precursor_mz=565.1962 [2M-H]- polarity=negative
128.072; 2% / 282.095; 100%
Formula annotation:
C14H15F2NO3
Structure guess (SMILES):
O=C(O)C1CCCC1NC(=O)Cc1ccc(F)c(F)c1
MS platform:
Bruker timsTOF Pro 2
Which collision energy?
20 eV
CCS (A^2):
226.9
